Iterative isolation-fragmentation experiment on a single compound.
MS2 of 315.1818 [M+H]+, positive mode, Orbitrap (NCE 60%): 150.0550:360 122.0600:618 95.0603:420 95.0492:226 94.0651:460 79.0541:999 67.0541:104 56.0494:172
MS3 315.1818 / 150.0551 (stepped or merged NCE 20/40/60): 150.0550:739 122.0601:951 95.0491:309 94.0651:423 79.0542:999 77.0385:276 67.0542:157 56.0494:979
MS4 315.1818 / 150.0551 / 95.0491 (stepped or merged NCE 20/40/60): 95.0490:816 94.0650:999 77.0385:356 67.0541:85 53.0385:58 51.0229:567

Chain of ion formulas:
C17H23N4O2+, minus C9H15N3 gives C8H8NO2+, minus C2HNO gives C6H7O+
Question: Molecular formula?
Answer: C17H22N4O2
Question: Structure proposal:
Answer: c1nn(C)cc1CC1CCN(C(=O)c2cc(CC)[nH]c(=O)c2)C1
